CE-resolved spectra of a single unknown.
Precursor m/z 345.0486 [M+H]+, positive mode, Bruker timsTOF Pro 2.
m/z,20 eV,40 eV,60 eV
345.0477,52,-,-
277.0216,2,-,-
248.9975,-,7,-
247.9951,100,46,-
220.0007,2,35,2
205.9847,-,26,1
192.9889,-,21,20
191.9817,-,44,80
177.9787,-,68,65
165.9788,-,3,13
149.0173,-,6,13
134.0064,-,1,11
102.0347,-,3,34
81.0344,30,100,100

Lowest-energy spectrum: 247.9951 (C10H6N3OS2+) on top. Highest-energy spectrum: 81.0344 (C5H5O+) on top.
- Formula: C15H12N4O2S2
- Give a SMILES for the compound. c1(SCC(=O)NCc2ccco2)nnc2sc3ccccc3n12
